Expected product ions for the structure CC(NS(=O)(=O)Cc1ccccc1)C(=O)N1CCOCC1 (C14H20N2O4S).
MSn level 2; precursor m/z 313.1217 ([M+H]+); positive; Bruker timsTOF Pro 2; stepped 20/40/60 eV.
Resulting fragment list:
above 30% of base peak | 91.054 [C7H7+], 134.097
5-30% | 249.160
below 5% | 65.039
Collision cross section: 164.6
